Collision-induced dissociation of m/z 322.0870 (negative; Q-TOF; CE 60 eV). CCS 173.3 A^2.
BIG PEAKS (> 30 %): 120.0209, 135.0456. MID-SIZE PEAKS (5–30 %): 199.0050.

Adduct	[M-H]-
Formula	C14H17N3O4S
Fragments	135.0456 C8H7O2-
Smiles	COC(=O)c1cccc(S(=O)(=O)Nc2c(C)nn(C)c2C)c1
Name	methyl 3-[(1,3,5-trimethyl-1H-pyrazol-4-yl)sulfamoyl]benzoate
